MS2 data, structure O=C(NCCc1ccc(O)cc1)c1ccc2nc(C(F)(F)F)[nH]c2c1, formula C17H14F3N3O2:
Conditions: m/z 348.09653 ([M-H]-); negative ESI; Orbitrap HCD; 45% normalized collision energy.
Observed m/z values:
abundant, > 30 %: 228.03804,240.03799
less abundant, 5–30 %: 184.02432,185.03220,348.09567
low abundance, ≤ 5 %: 160.02417,198.03972,210.02743,218.03595,261.08936
